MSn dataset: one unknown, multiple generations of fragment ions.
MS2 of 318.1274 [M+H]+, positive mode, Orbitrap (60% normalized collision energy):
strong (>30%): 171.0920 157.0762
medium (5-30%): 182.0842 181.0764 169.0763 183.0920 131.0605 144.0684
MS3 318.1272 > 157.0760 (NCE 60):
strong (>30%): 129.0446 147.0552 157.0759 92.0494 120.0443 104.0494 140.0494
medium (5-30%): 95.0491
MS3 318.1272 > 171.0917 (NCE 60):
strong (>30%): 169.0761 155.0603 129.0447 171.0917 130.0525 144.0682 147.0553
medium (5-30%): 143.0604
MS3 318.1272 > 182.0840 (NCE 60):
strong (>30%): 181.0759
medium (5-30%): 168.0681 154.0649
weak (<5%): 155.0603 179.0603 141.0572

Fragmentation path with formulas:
C16H20N3O2S+ -(C6H11NO2S)-> C10H9N2+
C16H20N3O2S+ -(C5H9NO2S)-> C11H11N2+
C16H20N3O2S+ -(C4H10NO2S)-> C12H10N2+
{"formula": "C16H19N3O2S", "smiles": "O=S(=O)(C1CC1)N1CCC(c2ccc3cccnc3n2)CC1"}
